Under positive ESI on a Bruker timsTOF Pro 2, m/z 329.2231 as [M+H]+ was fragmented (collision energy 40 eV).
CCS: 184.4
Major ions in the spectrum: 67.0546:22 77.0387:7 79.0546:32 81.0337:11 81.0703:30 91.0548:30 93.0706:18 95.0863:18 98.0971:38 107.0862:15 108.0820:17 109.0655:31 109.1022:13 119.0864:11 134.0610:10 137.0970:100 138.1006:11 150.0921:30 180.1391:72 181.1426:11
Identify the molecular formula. C20H28N2O2
Name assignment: N-methyl-3-({4-oxaspiro[bicyclo[3.2.0]heptane-6,1'-cyclobutan]-7-yl}amino)-N-phenylbutanamide
Give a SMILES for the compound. CC(CC(=O)N(C)c1ccccc1)NC1C2CCOC2C12CCC2
